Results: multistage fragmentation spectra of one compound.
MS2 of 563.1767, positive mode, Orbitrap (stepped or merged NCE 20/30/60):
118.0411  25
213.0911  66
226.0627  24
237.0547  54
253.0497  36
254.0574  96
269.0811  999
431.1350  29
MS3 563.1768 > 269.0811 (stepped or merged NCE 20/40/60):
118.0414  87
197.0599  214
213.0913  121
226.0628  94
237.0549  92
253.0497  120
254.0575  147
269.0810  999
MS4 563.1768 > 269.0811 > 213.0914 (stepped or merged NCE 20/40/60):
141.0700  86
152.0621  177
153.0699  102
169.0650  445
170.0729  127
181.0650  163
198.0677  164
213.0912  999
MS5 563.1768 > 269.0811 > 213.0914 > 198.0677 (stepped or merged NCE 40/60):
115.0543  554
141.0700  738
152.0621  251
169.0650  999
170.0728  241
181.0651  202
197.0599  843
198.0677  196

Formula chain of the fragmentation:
C27H31O13+ -(C11H18O9)-> C16H13O4+ -(C2O2)-> C14H13O2+ -(CH3)-> C13H10O2+
ADDUCT: [M+H]+
FORMULA: C27H30O13
NP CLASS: Shikimates and Phenylpropanoids > Isoflavonoids
SMILES: COc1ccc(-c2coc3cc(OC4OC(COC5OCC(O)(CO)C5O)C(O)C(O)C4O)ccc3c2=O)cc1
NAME: 4'-Methoxy-7-[6-O-D-apio-beta-D-furanosyl-beta-D-glucopyranosyloxy]isoflavone
